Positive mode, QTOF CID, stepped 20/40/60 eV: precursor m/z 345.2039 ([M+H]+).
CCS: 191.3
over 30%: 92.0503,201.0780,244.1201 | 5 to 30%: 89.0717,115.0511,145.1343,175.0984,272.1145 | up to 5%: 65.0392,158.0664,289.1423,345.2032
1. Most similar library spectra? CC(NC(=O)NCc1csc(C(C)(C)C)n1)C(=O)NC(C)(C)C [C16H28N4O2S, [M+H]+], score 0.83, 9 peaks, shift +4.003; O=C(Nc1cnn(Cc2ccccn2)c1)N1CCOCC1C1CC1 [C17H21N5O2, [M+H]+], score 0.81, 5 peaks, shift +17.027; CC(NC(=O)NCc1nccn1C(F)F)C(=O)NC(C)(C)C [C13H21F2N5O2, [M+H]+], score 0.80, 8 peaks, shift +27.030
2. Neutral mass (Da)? 344.1961
3. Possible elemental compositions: C17H24N6O2 (+1.6 ppm), C16H29ClN4O2 (-3.7 ppm), C12H25ClN10 (+4.1 ppm), C25H25F (+7.5 ppm), C17H29FN2O2S (+9.4 ppm); 38 CHNOPSFCl formulas within 10 ppm
4. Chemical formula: C17H24N6O2
5. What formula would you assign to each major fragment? 244.1201 C12H14N5O+; 201.0780 C10H9N4O+; 92.0503 C6H6N+
6. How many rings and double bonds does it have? 9
7. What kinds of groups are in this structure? amide; urea; pyridine; pyrazole
8. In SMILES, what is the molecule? CC(NC(=O)Nc1cnn(Cc2ccccn2)c1)C(=O)NC(C)(C)C
